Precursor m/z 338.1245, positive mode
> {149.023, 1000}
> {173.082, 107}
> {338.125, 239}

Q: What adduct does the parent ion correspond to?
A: [M+H]+
Q: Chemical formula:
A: C17H15N5O3
Q: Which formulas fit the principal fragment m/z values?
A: 173.082 C9H9N4+, 149.023 C8H5O3+
Q: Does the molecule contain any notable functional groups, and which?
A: amide, benzene ring, pyrazole
Q: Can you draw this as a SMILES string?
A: Cn1cc(-c2nccnc2CNC(=O)c2ccc3c(c2)OCO3)cn1
Q: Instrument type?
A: Orbitrap ID-X
Q: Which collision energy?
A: NCE 20
